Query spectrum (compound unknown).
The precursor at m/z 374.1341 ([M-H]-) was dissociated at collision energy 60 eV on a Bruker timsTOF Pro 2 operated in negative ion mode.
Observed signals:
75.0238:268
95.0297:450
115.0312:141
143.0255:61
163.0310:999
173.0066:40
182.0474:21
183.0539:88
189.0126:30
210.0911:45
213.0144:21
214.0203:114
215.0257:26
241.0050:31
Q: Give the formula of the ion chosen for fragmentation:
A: C19H21FN3O2S-
Q: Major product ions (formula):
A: 214.0203 C11H6N2OS-, 95.0297 C6H4F-, 75.0238 C6H3-
Q: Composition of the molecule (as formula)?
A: C19H22FN3O2S
Q: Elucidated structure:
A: O=C(Nc1nc(CC(=O)N2CCCCCCC2)cs1)c1ccccc1F
